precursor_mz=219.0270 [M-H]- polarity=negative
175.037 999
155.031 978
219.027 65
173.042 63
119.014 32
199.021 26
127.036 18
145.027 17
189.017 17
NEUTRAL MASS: 220.0347
CANDIDATE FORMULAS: C6H12Cl2F2N2 (-1.3 ppm), C15H8S (-1.8 ppm), C9H7F3O3 (-2.1 ppm); 8 CHNOPSFCl formulas within 5 ppm
FORMULA: C9H7F3O3
FRAGMENTS: 175.037 C8H6F3O-; 155.031 C8H5F2O-
NAME: 3-(Trifluoromethyl)mandelic acid
SMILES: FC(F)(F)c1cccc(C(O)C(=O)O)c1
INSTRUMENT: Orbitrap ID-X
COLLISION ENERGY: NCE 20
